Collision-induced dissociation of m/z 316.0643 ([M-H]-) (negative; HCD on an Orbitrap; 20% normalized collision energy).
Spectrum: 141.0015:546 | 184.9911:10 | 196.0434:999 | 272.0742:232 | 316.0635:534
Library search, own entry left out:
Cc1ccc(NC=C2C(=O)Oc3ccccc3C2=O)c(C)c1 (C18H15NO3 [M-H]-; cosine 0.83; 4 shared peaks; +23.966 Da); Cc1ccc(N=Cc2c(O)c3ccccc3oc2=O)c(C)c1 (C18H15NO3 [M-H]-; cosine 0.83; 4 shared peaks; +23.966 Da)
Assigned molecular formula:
C16H15NO4S
Structural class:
Tetrahydroisoquinolines
Predicted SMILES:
O=C(O)c1cccc(S(=O)(=O)N2CCc3ccccc3C2)c1
